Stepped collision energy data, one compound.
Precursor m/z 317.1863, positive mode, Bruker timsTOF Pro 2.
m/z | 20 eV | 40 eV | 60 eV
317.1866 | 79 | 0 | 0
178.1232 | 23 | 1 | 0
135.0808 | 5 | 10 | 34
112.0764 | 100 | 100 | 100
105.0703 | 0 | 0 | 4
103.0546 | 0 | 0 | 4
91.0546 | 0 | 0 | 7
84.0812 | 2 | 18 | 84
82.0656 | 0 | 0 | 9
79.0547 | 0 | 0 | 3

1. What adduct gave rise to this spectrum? [M+H]+
2. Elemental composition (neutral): C18H24N2O3
3. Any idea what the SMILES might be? COc1ccc2c(c1)N(C(=O)C1CCCC(=O)N1C)CCCC2
4. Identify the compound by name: 6-(8-methoxy-2,3,4,5-tetrahydro-1H-1-benzazepine-1-carbonyl)-1-methylpiperidin-2-one
